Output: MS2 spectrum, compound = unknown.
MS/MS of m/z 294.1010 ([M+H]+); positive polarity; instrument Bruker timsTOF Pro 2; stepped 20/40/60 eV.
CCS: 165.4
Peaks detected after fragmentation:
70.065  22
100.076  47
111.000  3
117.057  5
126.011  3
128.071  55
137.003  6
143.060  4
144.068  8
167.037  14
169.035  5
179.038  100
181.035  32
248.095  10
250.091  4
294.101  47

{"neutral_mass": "293.0931", "diagnostic_ions": "70.065 = pyrrolinium (proline/pyrrolidine immonium)", "formula": "C14H16ClN3O2", "rdbe": "8", "smiles": "Cn1c(CN2CCCC2C(=O)O)nc2cc(Cl)ccc21"}
